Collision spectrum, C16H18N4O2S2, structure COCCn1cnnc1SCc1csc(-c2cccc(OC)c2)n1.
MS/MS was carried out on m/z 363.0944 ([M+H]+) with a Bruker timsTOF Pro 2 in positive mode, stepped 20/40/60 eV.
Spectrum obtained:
intense, over 30% at m/z 204.0485 [C11H10NOS+].
moderate, 5 to 30% at m/z 70.9955,134.0611,206.0453,363.0951 [C16H19N4O2S2+].
